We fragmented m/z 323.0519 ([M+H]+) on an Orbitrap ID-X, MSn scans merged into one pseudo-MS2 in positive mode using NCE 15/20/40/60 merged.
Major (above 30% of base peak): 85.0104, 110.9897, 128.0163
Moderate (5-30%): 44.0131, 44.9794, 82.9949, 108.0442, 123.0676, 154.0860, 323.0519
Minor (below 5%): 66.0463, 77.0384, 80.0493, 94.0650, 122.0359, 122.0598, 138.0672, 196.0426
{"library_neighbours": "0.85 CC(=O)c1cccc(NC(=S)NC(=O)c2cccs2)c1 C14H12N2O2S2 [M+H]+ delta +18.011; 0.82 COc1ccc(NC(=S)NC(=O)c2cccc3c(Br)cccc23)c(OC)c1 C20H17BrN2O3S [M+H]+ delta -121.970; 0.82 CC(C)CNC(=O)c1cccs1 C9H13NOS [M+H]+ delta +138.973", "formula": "C14H14N2O3S2", "fragments": "154.0860 C8H12NO2+, 128.0163 C5H6NOS+, 110.9897 C5H3OS+, 85.0104 C4H5S+, 44.0131 CH2NO+", "groups": "amide; methoxy; aniline nitrogen; benzene ring; thiophene", "smiles": "COc1ccc(NC(=S)NC(=O)c2cccs2)cc1OC"}
